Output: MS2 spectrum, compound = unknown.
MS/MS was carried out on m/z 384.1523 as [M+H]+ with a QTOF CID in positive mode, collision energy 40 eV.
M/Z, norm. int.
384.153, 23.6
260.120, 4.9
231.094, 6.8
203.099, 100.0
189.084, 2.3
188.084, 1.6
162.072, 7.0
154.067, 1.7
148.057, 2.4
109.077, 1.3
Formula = C21H19F2N3O2
Smiles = Cc1nn(-c2ccc(F)cc2)c(C)c1CC(=O)N1CCOc2ccc(F)cc21
